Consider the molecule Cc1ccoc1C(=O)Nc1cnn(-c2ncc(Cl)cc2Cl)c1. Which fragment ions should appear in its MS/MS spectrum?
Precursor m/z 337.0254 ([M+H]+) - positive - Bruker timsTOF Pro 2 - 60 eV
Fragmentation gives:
**HIGH (over 30%)** 109.0287 [C6H5O2+]
**MID (5 to 30%)** 81.0336 [C5H5O+] 145.9562 [C5H2Cl2N+]
**LOW (up to 5%)** 109.9790 [C5HClN+] 120.0444
